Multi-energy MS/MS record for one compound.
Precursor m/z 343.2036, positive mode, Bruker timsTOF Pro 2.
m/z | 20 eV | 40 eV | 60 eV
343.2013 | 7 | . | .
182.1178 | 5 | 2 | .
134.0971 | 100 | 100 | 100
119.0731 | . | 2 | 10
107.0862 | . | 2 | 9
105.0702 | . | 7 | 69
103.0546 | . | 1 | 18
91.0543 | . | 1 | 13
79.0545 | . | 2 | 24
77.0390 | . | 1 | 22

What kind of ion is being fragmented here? [M+NH4]+
Assign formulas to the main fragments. 134.0971 C9H12N+; 105.0702 C8H9+; 103.0546 C8H7+; 91.0543 C7H7+; 79.0545 C6H7+; 77.0390 C6H5+
Suggest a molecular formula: C17H27NO3S
Translate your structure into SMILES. Cc1ccc(CNC2CCCC2S(C)(=O)=O)c(OC(C)C)c1
Give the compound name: 2-methanesulfonyl-N-{[4-methyl-2-(propan-2-yloxy)phenyl]methyl}cyclopentan-1-amine
